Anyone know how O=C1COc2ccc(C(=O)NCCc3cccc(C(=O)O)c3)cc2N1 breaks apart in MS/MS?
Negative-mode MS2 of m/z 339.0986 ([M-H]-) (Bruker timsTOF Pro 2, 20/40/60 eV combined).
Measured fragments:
339.100 100
295.109 45
267.114 28
163.051 14
120.046 14
118.030 10
175.051 10
119.038 7
148.040 6
173.035 6
265.098 6
160.040 5
161.039 5
203.046 4
147.032 3
117.022 2
Collision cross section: 178.7
